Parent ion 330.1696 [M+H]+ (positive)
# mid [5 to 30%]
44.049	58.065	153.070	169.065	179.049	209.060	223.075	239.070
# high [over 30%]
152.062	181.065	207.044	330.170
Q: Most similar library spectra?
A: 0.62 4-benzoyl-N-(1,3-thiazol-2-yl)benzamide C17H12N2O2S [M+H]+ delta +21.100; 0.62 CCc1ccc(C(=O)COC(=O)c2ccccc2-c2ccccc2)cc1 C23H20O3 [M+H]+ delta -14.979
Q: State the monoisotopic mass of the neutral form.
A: 329.1627
Q: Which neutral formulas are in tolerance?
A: C19H23NO4 (-1.2 ppm), C20H24FNS (+3.0 ppm), C12H20FN7O3 (+3.5 ppm); 20 CHNOPSFCl formulas within 5 ppm
Q: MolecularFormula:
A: C19H23NO4
Q: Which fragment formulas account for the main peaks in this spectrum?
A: 239.070 C15H11O3+, 223.075 C15H11O2+, 209.060 C14H9O2+, 181.065 C13H9O+, 169.065 C12H9O+, 153.070 C12H9+, 58.065 C3H8N+, 44.049 C2H6N+
Q: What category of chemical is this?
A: Alkaloids and derivatives > Morphinans
Q: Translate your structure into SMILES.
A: COC1=CC2C3Cc4ccc(OC)c(O)c4C2(CCN3C)CC1=O
Q: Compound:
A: Sinomenine
Q: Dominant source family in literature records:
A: Menispermaceae
Q: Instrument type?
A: Orbitrap ID-X, MSn scans merged into one pseudo-MS2
Q: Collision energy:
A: merged NCE 20/40/45/60
